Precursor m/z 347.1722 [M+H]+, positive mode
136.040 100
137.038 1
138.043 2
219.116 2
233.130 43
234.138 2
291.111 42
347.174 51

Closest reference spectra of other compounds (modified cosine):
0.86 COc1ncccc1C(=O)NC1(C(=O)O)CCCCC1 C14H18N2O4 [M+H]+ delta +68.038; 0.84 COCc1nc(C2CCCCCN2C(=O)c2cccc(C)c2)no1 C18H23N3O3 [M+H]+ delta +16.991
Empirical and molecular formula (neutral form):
C17H22N4O4
Elemental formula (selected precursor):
C17H23N4O4+
Name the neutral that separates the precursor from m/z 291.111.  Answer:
C4H8
Can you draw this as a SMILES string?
C1CCCCN(C(=O)c2cccnc2OC)C1c1noc(COC)n1
Which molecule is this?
2-[5-(methoxymethyl)-1,2,4-oxadiazol-3-yl]-1-(2-methoxypyridine-3-carbonyl)azepane
Which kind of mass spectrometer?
Bruker timsTOF Pro 2
Collision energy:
20 eV
CCS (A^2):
178.6
